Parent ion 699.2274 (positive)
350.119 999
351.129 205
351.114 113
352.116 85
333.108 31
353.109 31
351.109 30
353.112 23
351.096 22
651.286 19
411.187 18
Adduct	[2M+H]+
Neutral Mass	349.1096
Formula	C16H19N3O4S
Instrument	Bruker timsTOF Pro 2
Collision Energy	20 eV
Ccs	261.6
